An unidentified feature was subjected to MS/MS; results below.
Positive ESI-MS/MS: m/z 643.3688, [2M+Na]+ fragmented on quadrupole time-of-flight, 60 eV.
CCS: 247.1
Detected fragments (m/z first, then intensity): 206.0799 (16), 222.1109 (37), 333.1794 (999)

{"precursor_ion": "C32H52N4NaO8+", "formula": "C16H26N2O4", "smiles": "O=C(O)C1CCCN(C(=O)CCNC(=O)C2CCCCC2)C1", "name": "1-[3-(cyclohexylformamido)propanoyl]piperidine-3-carboxylic acid"}
